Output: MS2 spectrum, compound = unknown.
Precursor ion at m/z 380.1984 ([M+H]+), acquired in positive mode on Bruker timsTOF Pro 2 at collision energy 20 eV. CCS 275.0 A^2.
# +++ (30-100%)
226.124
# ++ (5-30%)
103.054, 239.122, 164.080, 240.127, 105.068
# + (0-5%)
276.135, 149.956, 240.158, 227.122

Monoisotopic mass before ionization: 379.1896. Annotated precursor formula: C22H26N3O3+. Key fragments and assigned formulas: 276.135 C14H18N3O3+; 226.124 C15H16NO+; 103.054 C8H7+. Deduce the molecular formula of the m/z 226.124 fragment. C15H16NO+. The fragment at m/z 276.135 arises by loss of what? C8H8. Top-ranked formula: C22H25N3O3. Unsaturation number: 12. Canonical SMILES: CC(Oc1ccccc1NCc1noc(C2CCOCC2)n1)c1ccccc1.
